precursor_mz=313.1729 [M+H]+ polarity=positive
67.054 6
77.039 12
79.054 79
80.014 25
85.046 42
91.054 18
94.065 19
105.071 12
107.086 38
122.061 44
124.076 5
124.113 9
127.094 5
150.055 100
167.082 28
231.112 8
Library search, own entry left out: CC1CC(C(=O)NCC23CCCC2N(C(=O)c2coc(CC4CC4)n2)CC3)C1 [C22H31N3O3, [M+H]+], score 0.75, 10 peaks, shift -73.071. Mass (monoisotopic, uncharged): 312.1649. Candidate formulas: C16H22F2N2O2 (+2.2 ppm), C11H23ClF2N6 (+4.9 ppm), C11H20F4N6 (-9.4 ppm); 26 CHNOPSFCl formulas within 10 ppm. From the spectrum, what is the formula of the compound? C16H22F2N2O2. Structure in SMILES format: O=C(NCCC1CCC(F)(F)CC1)c1onc2c1CCCC2. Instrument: Bruker timsTOF Pro 2. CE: 40 eV. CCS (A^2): 178.9.
